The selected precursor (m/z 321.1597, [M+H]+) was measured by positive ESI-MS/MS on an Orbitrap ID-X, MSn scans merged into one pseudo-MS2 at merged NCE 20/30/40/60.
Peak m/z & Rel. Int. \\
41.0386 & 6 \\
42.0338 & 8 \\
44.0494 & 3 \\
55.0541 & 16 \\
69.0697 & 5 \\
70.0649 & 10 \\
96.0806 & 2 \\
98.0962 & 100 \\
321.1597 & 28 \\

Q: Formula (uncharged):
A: C20H20N2O2
Q: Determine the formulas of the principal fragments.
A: 98.0962 C6H12N+, 70.0649 C4H8N+, 69.0697 C5H9+, 55.0541 C4H7+, 44.0494 C2H6N+, 42.0338 C2H4N+, 41.0386 C3H5+
Q: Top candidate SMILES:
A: c1cccc2c1C(=O)c1c(NC(=O)CN3CCCCC3)cccc1-2
